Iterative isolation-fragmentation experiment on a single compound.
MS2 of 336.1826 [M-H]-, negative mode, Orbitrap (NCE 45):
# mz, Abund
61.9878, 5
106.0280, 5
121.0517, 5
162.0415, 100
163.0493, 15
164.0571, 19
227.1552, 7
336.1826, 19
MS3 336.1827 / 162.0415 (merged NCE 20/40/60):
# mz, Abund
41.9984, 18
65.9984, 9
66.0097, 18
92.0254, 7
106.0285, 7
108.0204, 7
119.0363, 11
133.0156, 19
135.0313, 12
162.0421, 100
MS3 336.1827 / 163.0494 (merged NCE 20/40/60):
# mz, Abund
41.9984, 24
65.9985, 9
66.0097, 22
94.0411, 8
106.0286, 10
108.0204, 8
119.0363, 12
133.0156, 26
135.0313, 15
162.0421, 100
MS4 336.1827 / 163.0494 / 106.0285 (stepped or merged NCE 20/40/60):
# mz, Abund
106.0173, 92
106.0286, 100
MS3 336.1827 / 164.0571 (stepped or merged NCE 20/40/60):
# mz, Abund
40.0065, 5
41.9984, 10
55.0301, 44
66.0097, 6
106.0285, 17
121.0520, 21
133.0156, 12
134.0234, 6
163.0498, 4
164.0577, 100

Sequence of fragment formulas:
C19H22N5O-, minus C13H18 gives C6H4N5O-
C19H22N5O-, minus C13H17 gives C6H5N5O-, minus C2H3NO gives C4H2N4-
C19H22N5O-, minus C13H16 gives C6H6N5O-
Question: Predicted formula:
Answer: C19H23N5O
Question: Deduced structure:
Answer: Cc1ccc(C2(CNc3nc4[nH]ncc4c(=O)[nH]3)CCCC2)c(C)c1
Question: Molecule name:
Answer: 6-({[1-(2,4-dimethylphenyl)cyclopentyl]methyl}amino)-1H,4H,7H-pyrazolo[3,4-d]pyrimidin-4-one
